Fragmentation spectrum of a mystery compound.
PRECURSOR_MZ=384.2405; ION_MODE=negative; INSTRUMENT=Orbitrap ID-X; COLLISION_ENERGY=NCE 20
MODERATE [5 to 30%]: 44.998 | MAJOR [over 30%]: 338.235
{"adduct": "[M+HCOO]-", "formula": "C20H29N5", "smiles": "c1cc(CNC(c2ncc[nH]2)C2CCCCC2)cc(N2CCCC2)n1"}
